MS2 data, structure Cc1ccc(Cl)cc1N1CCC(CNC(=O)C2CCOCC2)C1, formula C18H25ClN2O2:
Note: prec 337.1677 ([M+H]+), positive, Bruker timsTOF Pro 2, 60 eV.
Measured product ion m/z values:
pic 154.0427 intensité 100
pic 117.0582 intensité 41
pic 208.0898 intensité 35
pic 125.0157 intensité 31
pic 144.0816 intensité 21
pic 131.0738 intensité 19
pic 164.0262 intensité 16
pic 152.0275 intensité 16
pic 206.0744 intensité 15
pic 178.0429 intensité 14
pic 85.0661 intensité 12
pic 180.0575 intensité 12
pic 194.0736 intensité 12
pic 192.0583 intensité 12
pic 130.0661 intensité 11
pic 91.0552 intensité 11
pic 158.0971 intensité 8
pic 89.0391 intensité 8
pic 172.1109 intensité 7
pic 166.0424 intensité 6
Collision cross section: 183.2
